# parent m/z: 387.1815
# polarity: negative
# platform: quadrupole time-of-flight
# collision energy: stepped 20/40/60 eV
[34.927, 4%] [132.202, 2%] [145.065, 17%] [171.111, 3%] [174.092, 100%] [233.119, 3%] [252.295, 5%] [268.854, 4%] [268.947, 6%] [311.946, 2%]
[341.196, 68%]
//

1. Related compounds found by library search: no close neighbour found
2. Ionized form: [M-H]-
3. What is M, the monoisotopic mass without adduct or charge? 388.1899
4. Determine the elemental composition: C23H24N4O2
5. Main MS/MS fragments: 174.092 C11H12NO-, 145.065 C10H9O-
6. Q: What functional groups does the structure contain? phenol, urea, benzene ring, pyrazole
7. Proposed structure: c1(O)ccc(C2=CCN(C(=O)NC(C)c3ccc(-n4cccn4)cc3)CC2)cc1
